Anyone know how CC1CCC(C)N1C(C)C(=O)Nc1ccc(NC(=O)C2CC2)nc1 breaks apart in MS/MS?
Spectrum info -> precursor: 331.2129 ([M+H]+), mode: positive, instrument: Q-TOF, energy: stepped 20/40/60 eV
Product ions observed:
126.1282:100 331.2132:67 178.0980:15 160.0875:9 110.0717:5 83.0855:5 93.0449:3 70.0654:3
CCS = 189.8
